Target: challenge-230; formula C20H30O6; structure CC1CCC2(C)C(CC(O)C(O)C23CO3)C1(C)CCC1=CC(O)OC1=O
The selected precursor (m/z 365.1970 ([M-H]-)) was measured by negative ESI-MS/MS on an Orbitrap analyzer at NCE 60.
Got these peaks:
│ mz │ rel. int. │ Annotation │
│ 41.003 │ 70 │ C2HO- │
│ 43.019 │ 59 │ C2H3O- │
│ 44.998 │ 44 │ CHO2- │
│ 57.034 │ 42 │ C3H5O- │
│ 58.006 │ 25 │ C2H2O2- │
│ 69.034 │ 30 │ C4H5O- │
│ 71.014 │ 34 │ C3H3O2- │
│ 83.050 │ 100 │ C5H7O- │
│ 119.050 │ 20 │ C8H7O- │
│ 173.097 │ 20 │ C12H13O- │
│ 189.128 │ 29 │ C13H17O- │
│ 203.143 │ 18 │ C14H19O- │
│ 217.159 │ 18 │ C15H21O- │
│ 229.159 │ 22 │ C16H21O- │
│ 243.174 │ 28 │ C17H23O- │
│ 245.190 │ 30 │ C17H25O- │
